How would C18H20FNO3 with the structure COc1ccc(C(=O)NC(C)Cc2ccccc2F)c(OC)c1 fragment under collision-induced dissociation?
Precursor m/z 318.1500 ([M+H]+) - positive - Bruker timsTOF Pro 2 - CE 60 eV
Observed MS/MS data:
m/z	norm. int.	Annotation
77.039	16.3	C6H5+
79.018	7.3
83.030	10.5
92.026	10.8	C6H4O+
94.042	6.2
107.013	21.0
107.050	6.1
109.045	100.0	C7H6F+
122.037	51.1	C7H6O2+
135.045	11.8	C8H7O2+
150.032	15.3
165.055	51.4	C9H9O3+
Ion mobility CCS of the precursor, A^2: 172.5
